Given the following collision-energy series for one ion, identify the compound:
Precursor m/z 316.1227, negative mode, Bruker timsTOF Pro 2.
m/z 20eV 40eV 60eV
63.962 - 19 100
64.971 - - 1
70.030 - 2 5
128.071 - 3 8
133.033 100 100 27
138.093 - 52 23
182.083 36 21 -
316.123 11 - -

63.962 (O2S-) becomes the base peak at high energy, while 133.033 (C5H9O2S-) holds that role at low energy.
{"adduct": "[M-H]-", "fragments": "182.083 C9H12NO3-, 138.093 C8H12NO-, 133.033 C5H9O2S-, 63.962 O2S-", "formula": "C14H23NO5S", "smiles": "O=C(O)C1CCCN(C(=O)CCS(=O)(=O)C2CCCC2)C1", "name": "1-[3-(cyclopentanesulfonyl)propanoyl]piperidine-3-carboxylic acid"}
